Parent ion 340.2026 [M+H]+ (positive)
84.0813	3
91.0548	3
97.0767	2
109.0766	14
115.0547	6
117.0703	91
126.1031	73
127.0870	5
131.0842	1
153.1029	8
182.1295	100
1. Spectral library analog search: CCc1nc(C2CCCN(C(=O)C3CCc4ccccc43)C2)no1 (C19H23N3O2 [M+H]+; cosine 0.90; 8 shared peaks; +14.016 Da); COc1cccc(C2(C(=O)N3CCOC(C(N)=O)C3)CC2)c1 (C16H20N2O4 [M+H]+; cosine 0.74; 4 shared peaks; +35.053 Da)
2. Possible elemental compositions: C20H25N3O2 (+1.9 ppm), C17H29ClF3N (+3.7 ppm), C12H30ClN7S (-5.5 ppm), C13H30FN5S2 (+7.8 ppm); 29 CHNOPSFCl formulas within 10 ppm
3. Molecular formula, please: C20H25N3O2
4. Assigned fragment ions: 182.1295 C9H16N3O+, 153.1029 C8H13N2O+, 126.1031 C6H12N3+, 117.0703 C9H9+, 109.0766 C6H9N2+
5. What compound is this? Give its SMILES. C1CC(CC(=O)N2CCCC(c3noc(CC)n3)C2)c2ccccc21
6. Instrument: Bruker timsTOF Pro 2
7. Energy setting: 40 eV
8. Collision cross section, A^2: 177.4
